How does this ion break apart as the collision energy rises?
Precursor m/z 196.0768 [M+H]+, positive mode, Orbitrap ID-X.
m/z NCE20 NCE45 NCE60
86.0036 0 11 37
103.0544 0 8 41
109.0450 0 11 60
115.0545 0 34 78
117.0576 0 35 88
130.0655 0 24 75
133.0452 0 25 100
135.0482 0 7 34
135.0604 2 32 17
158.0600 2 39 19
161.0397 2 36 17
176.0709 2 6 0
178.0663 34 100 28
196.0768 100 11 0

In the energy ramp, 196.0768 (C10H11FNO2+) starts as the base peak and 133.0452 (C9H6F+) ends as it.
Question: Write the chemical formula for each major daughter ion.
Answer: 178.0663 C10H9FNO+, 161.0397 C10H6FO+, 158.0600 C10H8NO+, 135.0604 C9H8F+, 135.0482 C8H6FN+, 133.0452 C9H6F+, 130.0655 C9H8N+, 117.0576 C8H7N+
Question: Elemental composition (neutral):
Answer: C10H10FNO2
Question: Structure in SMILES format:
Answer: O=C(O)c1ccc(F)c2c1CNCC2
